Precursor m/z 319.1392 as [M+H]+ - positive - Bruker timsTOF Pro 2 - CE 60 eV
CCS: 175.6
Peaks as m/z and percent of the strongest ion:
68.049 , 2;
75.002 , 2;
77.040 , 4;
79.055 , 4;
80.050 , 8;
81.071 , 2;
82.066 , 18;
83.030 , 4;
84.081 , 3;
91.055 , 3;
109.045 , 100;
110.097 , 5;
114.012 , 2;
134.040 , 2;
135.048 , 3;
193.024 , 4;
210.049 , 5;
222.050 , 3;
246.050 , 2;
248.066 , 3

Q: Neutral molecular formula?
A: C16H19FN4S
Q: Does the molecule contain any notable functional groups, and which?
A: secondary amine, benzene ring, pyrrolidine, aryl fluoride
Q: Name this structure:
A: 3-{5-[(4-fluorophenyl)methyl]-1,3,4-thiadiazol-2-yl}-3,9-diazabicyclo[4.2.1]nonane
Q: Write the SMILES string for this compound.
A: Fc1ccc(Cc2nnc(N3CCC4CCC(C3)N4)s2)cc1
